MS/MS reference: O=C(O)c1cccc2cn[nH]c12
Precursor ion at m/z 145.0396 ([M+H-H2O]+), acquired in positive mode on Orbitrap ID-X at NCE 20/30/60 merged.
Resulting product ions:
m/z, 相対強度 [%]
63.0230, 38
64.0183, 22
81.0336, 19
90.0340, 100
117.0449, 91
145.0397, 21
